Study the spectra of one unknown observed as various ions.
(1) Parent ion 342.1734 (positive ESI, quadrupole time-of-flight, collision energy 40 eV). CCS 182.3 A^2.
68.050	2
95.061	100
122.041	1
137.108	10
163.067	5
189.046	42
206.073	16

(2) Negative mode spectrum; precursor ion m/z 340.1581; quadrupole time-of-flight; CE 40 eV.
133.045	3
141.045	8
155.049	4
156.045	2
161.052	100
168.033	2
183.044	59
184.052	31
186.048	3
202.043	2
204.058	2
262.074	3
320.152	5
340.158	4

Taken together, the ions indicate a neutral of 341.1661 from 342.1734 as [M+H]+, 341.1654 from 340.1581 as [M-H]-.
Elemental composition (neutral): C18H20FN5O. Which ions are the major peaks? from the [M-H]- precursor, 320.152 C18H18N5O-; 184.052 C10H6N3O-; 183.044 C10H5N3O-; 161.052 C9H6FN2-; 141.045 C9H5N2-. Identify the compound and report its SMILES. CC(NC(=O)c1c[nH]nc1-c1ccccc1F)c1cnn(C(C)C)c1. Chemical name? 3-(2-fluorophenyl)-N-{1-[1-(propan-2-yl)-1H-pyrazol-4-yl]ethyl}-1H-pyrazole-4-carboxamide.
